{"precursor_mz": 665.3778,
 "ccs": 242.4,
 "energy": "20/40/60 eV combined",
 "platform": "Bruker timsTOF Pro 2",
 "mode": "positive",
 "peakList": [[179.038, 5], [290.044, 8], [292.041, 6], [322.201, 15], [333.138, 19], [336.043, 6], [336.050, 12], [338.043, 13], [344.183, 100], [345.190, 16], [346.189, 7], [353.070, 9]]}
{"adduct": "[2M+Na]+", "formula": "C18H27NO4", "smiles": "N1(C(=O)CCOc2cc(C)cc(C)c2C)CC(OC)CC1CO"}
